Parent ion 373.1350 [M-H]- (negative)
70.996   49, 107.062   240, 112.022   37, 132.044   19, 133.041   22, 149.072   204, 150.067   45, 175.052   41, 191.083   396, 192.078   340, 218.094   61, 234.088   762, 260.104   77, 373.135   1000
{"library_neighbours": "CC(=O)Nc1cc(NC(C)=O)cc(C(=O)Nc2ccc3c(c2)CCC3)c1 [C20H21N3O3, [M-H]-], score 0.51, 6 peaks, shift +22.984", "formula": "C18H22N4O3S", "groups": "amide; benzene ring; thiazole", "smiles": "CC(=O)Nc1cc(NC(C)=O)cc(C(=O)NC(C)c2sc(C)nc2C)c1", "instrument": "Bruker timsTOF Pro 2", "collision_energy": "20/40/60 eV combined", "ccs": "201.9"}
